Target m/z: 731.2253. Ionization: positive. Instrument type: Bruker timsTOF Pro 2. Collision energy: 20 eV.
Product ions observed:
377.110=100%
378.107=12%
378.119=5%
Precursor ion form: [2M+Na]+. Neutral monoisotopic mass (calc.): 354.1191. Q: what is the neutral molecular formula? C17H17F3N2O3. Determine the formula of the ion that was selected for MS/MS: C34H34F6N4NaO6+.
